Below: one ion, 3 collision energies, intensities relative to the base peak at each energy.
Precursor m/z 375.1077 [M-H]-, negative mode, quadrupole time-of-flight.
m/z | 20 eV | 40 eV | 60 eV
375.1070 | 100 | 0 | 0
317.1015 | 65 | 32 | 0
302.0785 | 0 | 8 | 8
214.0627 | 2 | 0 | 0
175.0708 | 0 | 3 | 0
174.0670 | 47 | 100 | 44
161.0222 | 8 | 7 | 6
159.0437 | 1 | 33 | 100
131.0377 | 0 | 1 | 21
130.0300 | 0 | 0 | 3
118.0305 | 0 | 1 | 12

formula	C18H15F3N4O2
smiles	Cn1ncnc1-c1ccc(OCC(=O)Nc2cccc(C(F)(F)F)c2)cc1
